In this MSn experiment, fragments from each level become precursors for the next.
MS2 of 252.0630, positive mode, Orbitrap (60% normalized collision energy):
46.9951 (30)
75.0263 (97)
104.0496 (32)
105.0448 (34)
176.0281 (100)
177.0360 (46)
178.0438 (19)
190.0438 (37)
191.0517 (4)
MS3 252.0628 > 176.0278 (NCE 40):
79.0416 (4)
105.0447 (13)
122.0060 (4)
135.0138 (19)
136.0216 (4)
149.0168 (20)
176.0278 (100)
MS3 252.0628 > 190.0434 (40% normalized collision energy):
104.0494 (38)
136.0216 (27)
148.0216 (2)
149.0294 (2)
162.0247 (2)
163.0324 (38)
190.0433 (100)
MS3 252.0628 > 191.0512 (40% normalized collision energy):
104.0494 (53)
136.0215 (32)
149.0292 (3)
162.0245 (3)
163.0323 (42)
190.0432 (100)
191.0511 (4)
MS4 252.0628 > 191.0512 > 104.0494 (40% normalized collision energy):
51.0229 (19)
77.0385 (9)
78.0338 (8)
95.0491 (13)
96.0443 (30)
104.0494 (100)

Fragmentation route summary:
C11H14N3S2+ -(C3H8S)-> C8H6N3S+
C11H14N3S2+ -(C2H6S)-> C9H8N3S+
C11H14N3S2+ -(C2H5S)-> C9H9N3S+
Determine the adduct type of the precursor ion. [M+H]+. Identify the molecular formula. C11H13N3S2. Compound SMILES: CSCCNc1nc(-c2cccnc2)cs1.
